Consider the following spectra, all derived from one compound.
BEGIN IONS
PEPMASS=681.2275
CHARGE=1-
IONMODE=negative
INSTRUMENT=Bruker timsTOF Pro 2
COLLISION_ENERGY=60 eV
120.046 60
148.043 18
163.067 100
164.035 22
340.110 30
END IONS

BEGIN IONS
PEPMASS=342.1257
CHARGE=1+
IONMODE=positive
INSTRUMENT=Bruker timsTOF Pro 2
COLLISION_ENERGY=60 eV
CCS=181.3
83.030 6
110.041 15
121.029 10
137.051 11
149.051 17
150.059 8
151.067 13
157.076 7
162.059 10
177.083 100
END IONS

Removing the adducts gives 341.1174 from 681.2275 as [2M-H]-; 341.1184 from 342.1257 as [M+H]+.
FORMULA: C18H16FN3O3
FRAGMENTS: from the [M+H]+ precursor, 177.083 C10H10FN2+, 162.059 C9H7FN2+, 151.067 C8H8FN2+, 149.051 C8H6FN2+, 137.051 C7H6FN2+
SMILES: Cn1c(CCNC(=O)c2cccc(C(=O)O)c2)nc2c(F)cccc21
